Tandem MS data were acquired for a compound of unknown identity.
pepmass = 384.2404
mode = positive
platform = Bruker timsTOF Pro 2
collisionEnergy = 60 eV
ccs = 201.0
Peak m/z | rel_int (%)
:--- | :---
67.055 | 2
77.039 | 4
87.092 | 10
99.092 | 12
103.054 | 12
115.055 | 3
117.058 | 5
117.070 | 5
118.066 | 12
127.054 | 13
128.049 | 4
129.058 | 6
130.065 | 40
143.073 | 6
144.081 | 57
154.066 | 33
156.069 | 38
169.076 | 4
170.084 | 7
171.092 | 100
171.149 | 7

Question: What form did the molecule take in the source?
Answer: [M+H]+
Question: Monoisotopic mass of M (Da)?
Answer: 383.2321
Question: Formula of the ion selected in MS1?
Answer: C21H30N5O2+
Question: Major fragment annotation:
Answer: 171.092 C11H11N2+, 156.069 C10H8N2+, 154.066 C11H8N+, 118.066 C8H8N+, 99.092 C5H11N2+
Question: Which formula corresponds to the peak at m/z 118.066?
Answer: C8H8N+
Question: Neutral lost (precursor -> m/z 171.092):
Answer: C10H19N3O2
Question: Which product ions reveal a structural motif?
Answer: 77.039 = phenyl
Question: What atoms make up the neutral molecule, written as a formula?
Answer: C21H29N5O2
Question: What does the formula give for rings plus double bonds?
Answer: 10
Question: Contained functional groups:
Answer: tertiary amine, urea, benzene ring, piperazine, pyrazole
Question: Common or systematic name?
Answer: N-{[2-(3-methyl-1H-pyrazol-1-yl)phenyl]methyl}-4-(oxan-4-yl)piperazine-1-carboxamide
Question: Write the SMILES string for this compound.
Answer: Cc1ccn(-c2ccccc2CNC(=O)N2CCN(C3CCOCC3)CC2)n1
